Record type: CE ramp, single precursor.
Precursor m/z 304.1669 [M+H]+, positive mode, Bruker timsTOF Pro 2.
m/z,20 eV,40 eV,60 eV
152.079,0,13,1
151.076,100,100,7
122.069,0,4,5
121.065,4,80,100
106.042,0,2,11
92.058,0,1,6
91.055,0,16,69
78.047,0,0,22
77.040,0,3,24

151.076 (C9H11O2+) is most intense at low collision energy but is overtaken by 121.065 (C8H9O+) at high collision energy.
Formula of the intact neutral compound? C16H21N3O3. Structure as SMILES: COc1ccc(CN2CCC(c3nc(C)no3)C2)c(OC)c1.
